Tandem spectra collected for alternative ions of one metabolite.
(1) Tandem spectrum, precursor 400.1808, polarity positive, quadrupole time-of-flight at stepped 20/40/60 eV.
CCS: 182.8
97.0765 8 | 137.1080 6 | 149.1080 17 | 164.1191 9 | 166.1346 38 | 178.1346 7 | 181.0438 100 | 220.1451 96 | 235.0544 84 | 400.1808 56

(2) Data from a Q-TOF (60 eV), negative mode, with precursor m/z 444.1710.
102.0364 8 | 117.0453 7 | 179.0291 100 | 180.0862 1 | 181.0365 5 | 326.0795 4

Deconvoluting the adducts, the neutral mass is 399.1735 from 400.1808 as [M+H]+; 399.1728 from 444.1710 as [M+HCOO]-.
Formula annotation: C20H25N5O2S
Main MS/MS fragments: from the [M+HCOO]- precursor, 179.0291 C8H7N2OS-; 117.0453 C7H5N2-; 102.0364 C7H4N-
Which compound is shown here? 5,6-dimethyl-3-{3-[3-(3-methyl-1H-pyrazol-5-yl)piperidin-1-yl]-3-oxopropyl}-3H,4H-thieno[2,3-d]pyrimidin-4-one
Connectivity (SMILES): Cc1cc(C2CCCN(C(=O)CCn3cnc4sc(C)c(C)c4c3=O)C2)n[nH]1
